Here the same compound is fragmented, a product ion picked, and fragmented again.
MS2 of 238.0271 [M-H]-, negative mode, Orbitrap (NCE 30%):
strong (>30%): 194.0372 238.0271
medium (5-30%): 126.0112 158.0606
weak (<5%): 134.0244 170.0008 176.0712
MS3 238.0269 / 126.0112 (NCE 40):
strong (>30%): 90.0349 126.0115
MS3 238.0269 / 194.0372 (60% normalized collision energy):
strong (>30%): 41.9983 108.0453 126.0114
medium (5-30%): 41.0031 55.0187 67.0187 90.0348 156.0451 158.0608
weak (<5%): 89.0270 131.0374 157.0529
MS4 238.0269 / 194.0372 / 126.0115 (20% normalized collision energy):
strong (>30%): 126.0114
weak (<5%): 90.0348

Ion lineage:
C11H9ClNO3-, minus C5H4O3 gives C6H5ClN-
C11H9ClNO3-, minus CO2 gives C10H9ClNO-, minus C4H4O gives C6H5ClN-
1. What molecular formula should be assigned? C11H10ClNO3
2. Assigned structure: C(=O)(Nc1ccc(C(=O)O)c(Cl)c1)C1CC1
